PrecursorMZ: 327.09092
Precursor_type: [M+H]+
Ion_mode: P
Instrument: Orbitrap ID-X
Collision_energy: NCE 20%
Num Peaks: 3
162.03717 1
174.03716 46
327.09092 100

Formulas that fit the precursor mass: C16H14N4O2S (-0.3 ppm), C15H16ClFN2O3 (+0.9 ppm), C16H11F5N2 (-1.8 ppm), C17H15N2O3P (+5.0 ppm); 41 CHNOPSFCl formulas within 5 ppm. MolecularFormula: C16H14N4O2S. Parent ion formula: C16H15N4O2S+. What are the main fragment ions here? 174.03716 C10H8NS+. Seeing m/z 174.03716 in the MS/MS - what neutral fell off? C6H7N3O2. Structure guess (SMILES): Cn1nc(C(=O)NCc2cccnc2-c2cccs2)ccc1=O.
